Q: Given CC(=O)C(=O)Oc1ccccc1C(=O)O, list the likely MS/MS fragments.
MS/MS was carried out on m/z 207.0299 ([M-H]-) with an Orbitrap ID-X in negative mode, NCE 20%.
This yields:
87.008	100
93.034	3
137.024	56
